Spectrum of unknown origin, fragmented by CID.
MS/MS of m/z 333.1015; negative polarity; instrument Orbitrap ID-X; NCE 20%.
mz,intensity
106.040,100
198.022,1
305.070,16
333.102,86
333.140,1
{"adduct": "[M-H]-", "neutral_mass": "334.1100", "precursor_ion": "C15H17N4O3S-", "fragments": "305.070 C13H13N4O3S-, 106.040 C5H4N3-", "neutral_losses": "C2H4 (ethylene) to 305.070", "formula": "C15H18N4O3S", "rdbe": "9", "groups": "sulfonamide, benzene ring, imidazole, pyrazole", "smiles": "CCOc1ccccc1S(=O)(=O)NCCn1ccn2nccc12"}
